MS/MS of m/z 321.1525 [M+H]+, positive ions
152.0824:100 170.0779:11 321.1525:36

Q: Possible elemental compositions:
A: C8H20ClF3N8 (+0.2 ppm), C16H18F2N4O (+1.1 ppm), C11H16N10O2 (-1.7 ppm), C18H21FO4 (+8.9 ppm), C14H26ClN2O2P (+9.9 ppm); 38 CHNOPSFCl formulas within 10 ppm
Q: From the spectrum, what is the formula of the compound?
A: C16H18F2N4O
Q: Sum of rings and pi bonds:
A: 9
Q: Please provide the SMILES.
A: N(C(=O)N1CCc2c(F)ccc(F)c2C1)c1cn(C)nc1CC
Q: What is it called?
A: N-(3-ethyl-1-methyl-1H-pyrazol-4-yl)-5,8-difluoro-1,2,3,4-tetrahydroisoquinoline-2-carboxamide
Q: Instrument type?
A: Bruker timsTOF Pro 2
Q: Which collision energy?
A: 20 eV
Q: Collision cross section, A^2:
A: 180.4
